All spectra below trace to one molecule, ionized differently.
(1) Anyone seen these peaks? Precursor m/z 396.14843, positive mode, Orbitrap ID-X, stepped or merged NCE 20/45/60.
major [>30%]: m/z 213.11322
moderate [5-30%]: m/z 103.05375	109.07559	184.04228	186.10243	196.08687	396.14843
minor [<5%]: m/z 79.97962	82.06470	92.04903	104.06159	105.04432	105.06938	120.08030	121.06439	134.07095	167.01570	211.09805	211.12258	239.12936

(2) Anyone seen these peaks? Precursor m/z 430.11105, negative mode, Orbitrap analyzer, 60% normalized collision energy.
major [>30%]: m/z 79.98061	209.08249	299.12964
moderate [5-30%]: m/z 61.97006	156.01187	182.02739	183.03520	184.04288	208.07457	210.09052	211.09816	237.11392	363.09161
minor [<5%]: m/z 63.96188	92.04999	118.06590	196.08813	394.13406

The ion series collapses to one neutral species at 395.1412 from 396.14843 as [M+H]+; 395.1416 from 430.11105 as [M+Cl]-.
Formula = C20H21N5O2S
Fragments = from the [M+H]+ precursor, 213.11322 C12H13N4+, 196.08687 C12H10N3+, 184.04228 C8H10NO2S+, 105.06938 C8H9+, 103.05375 C8H7+
Smiles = CC(Nc1nc(-c2cccnc2)nc2c1CCC2)c1cccc(S(N)(=O)=O)c1
